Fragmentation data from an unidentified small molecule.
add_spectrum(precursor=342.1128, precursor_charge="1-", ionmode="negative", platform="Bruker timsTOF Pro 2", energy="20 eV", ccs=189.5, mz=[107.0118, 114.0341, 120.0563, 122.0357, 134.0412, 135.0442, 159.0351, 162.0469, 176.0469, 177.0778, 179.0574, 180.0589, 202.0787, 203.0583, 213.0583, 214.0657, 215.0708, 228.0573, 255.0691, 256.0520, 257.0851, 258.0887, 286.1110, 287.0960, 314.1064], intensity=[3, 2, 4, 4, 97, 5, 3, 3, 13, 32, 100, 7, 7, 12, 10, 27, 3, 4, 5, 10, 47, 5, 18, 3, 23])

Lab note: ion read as [M-H]-, so M = 342.1128 + 1.0073 = 343.1201 Da.
Mass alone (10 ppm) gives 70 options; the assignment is C15H14FN7O2, error +2.3 ppm, RDBE 12.
So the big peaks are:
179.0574 C7H7N4O2-, loss of C8H6FN3
122.0357 C5H4N3O-, loss of C10H9FN4O
120.0563 C6H6N3-, loss of C9H7FN4O2
Substructure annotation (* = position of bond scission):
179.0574 *C(=O)Nc1cnn(CC(=O)NC)c1
Compound: 1-(4-fluorophenyl)-N-{1-[(methylcarbamoyl)methyl]-1H-pyrazol-4-yl}-1H-1,2,3-triazole-4-carboxamide. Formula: C15H14FN7O2. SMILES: n1nn(-c2ccc(F)cc2)cc1C(=O)Nc1cnn(CC(=O)NC)c1.
